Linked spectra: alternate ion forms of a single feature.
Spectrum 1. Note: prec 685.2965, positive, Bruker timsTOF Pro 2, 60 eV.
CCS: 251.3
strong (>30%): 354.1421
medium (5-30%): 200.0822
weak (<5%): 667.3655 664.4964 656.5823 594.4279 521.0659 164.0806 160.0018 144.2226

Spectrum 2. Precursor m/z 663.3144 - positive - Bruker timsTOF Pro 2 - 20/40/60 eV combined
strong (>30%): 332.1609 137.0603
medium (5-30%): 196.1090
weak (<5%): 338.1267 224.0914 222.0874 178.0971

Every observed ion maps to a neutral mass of 331.1536 from 685.2965 as [2M+Na]+; 331.1536 from 663.3144 as [2M+H]+.
Neutral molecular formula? C17H21N3O4. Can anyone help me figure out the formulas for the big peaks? from the [2M+Na]+ precursor, 354.1421 C17H21N3NaO4+; 200.0822 C11H10N3O+. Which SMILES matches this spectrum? [nH]1ncc(C(=O)O)c1C1CCCCN1C(=O)c1c(C)oc(C)c1C. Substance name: 5-[1-(2,4,5-trimethylfuran-3-carbonyl)piperidin-2-yl]-1H-pyrazole-4-carboxylic acid.
